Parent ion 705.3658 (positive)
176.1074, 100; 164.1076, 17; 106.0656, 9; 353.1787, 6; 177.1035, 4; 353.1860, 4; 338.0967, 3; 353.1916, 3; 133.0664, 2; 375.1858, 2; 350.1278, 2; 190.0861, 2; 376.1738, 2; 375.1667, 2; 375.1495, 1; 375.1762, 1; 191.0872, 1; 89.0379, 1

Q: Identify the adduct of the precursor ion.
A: [2M+H]+
Q: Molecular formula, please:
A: C21H24N2O3
Q: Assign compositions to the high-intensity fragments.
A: 353.1860 C21H25N2O3+, 177.1035 C10H13N2O+, 176.1074 C11H14NO+, 164.1076 C10H14NO+, 106.0656 C7H8N+
Q: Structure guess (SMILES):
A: CC(C)C(=O)Nc1ccc(CNC(=O)C2OCCc3ccccc32)cc1
Q: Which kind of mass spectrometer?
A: Bruker timsTOF Pro 2
Q: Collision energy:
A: 40 eV
Q: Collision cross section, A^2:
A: 253.7
